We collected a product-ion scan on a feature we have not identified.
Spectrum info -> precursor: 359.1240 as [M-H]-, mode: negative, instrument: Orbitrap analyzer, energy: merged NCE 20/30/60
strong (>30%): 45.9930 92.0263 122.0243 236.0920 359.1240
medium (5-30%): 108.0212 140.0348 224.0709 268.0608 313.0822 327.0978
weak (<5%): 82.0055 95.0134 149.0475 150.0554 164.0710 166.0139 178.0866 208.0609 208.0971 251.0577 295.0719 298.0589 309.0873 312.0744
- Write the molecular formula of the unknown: C18H20N2O6
- Annotation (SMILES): CCOC(=O)C1=C(C)NC(C)=C(C(=O)OC)C1c1cccc([N+](=O)[O-])c1
- Common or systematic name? nitrendipine
